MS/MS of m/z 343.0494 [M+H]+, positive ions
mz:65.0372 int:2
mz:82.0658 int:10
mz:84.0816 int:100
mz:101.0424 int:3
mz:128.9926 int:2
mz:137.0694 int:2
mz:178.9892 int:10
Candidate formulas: C12H14ClF3N2O2S (+1.4 ppm), C13H15N2O5PS (-5.3 ppm), C13H15ClF3O3P (+6.4 ppm); 127 CHNOPSFCl formulas within 10 ppm
Molecular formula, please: C12H14ClF3N2O2S
SMILES: O=S(=O)(NC1CCNCC1)c1ccc(Cl)c(C(F)(F)F)c1
Instrument: Bruker timsTOF Pro 2
Which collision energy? 60 eV
CCS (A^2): 174.3
